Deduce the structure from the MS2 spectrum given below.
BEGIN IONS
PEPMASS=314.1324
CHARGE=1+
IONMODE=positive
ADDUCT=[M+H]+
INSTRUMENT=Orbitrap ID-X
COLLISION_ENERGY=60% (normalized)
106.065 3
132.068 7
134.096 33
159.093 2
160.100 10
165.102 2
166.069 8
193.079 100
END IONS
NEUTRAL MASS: 313.1249
PRECURSOR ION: C17H20N3OS+
FRAGMENTS: 193.079 C10H13N2S+, 132.068 C8H8N2+, 106.065 C7H8N+
FORMULA: C17H19N3OS
RDBE: 10
GROUPS: amide, thioether, benzene ring, pyrimidine
SMILES: Cc1nc(SCC(=O)Nc2ccccc2)nc2c1CCCC2
NAME: 2-[(4-methyl-5,6,7,8-tetrahydroquinazolin-2-yl)sulfanyl]-N-phenylacetamide
